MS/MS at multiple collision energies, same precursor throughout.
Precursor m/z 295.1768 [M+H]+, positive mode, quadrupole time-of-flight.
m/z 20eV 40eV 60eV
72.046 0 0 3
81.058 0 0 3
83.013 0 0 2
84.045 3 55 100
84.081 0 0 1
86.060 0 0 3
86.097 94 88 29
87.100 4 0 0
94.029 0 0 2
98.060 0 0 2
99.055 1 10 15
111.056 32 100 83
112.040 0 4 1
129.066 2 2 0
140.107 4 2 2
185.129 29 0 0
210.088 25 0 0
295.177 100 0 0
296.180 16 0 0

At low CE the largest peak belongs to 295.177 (C14H23N4O3+); by high CE, 84.045 (C4H6NO+) is largest.
Main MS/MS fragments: 210.088 C9H12N3O3+, 185.129 C9H17N2O2+, 111.056 C5H7N2O+, 99.055 C4H7N2O+, 86.097 C5H12N+, 84.045 C4H6NO+. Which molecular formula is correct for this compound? C14H22N4O3. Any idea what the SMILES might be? Cc1noc(CCNC(=O)C2CC(=O)N(CC(C)C)C2)n1. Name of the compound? N-[2-(3-methyl-1,2,4-oxadiazol-5-yl)ethyl]-1-(2-methylpropyl)-5-oxopyrrolidine-3-carboxamide.
